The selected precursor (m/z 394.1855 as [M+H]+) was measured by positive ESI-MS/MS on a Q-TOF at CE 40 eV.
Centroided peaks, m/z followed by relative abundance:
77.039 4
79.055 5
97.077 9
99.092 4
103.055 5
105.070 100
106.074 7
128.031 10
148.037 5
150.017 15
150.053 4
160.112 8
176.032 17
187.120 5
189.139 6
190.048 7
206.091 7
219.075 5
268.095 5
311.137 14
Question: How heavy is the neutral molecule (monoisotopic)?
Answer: 393.1776
Question: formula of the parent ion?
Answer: C19H23F3N5O+
Question: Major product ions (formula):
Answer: 189.139 C12H17N2+; 160.112 C11H14N+; 105.070 C8H9+; 103.055 C8H7+; 97.077 C5H9N2+
Question: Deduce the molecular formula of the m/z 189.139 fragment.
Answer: C12H17N2+
Question: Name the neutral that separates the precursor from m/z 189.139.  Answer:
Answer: C7H6F3N3O
Question: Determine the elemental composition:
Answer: C19H22F3N5O
Question: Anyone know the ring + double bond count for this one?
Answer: 10
Question: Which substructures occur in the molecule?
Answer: amide, tertiary amine, benzene ring, piperazine, trifluoromethyl
Question: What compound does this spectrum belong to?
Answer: 1-[1-cyclopropyl-5-(trifluoromethyl)-1H-1,2,3-triazole-4-carbonyl]-4-(2-phenylethyl)piperazine
Question: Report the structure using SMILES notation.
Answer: O=C(c1nnn(C2CC2)c1C(F)(F)F)N1CCN(CCc2ccccc2)CC1
